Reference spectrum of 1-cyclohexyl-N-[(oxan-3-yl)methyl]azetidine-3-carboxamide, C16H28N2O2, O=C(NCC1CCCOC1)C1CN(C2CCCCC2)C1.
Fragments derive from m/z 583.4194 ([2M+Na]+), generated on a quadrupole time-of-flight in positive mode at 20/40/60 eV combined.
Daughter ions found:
Large: 303.2040
